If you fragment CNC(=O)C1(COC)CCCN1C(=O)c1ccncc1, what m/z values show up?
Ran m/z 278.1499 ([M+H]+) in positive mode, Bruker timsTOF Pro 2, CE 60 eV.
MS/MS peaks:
major: 79.0425 [C5H5N+]. moderate: 78.0347 [C5H4N+] / 82.0660 [C5H8N+] / 114.0920 [C6H12NO+]. minor: 93.0580 [C6H7N+] / 94.0655 [C6H8N+] / 109.0767 [C6H9N2+].
